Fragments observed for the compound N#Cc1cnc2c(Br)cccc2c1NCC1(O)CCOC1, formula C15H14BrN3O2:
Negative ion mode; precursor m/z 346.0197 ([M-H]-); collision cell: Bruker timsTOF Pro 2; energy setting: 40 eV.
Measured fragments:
intense, >30%: [230.957 245.968]
moderate, 5-30%: [78.919 259.983 346.020]
faint, <5%: [166.041 244.959]
Collision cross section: 170.1
